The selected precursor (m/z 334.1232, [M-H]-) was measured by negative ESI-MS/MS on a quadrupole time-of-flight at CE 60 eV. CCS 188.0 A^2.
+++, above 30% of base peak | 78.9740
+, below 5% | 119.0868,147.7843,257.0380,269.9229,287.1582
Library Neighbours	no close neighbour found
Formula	C16H21N3O3S
Fragments	257.0380 C13H9N2O2S-; 78.9740 HNO2S-
Groups	amide, sulfonamide, benzene ring, indole, piperidine
Smiles	NS(=O)(=O)C1CCCN(C(=O)CCc2ccc3[nH]ccc3c2)C1
